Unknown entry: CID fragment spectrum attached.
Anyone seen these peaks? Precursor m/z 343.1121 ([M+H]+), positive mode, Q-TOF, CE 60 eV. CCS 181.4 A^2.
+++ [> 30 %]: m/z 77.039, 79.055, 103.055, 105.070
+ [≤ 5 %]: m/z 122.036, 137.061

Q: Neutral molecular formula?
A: C18H18N2O3S
Q: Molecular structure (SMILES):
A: COc1cc(OC)cc(-c2nnc(SCCc3ccccc3)o2)c1
